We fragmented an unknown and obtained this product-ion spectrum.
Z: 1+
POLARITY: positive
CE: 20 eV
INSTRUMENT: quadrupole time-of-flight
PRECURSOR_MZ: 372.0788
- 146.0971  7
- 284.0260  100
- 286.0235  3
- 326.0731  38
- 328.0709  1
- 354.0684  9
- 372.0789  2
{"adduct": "[M+H]+", "formula": "C15H18ClN3O4S", "smiles": "n1(C)ncc(Cl)c1S(=O)(=O)Nc1ccc(CC(CC)C(=O)O)cc1"}
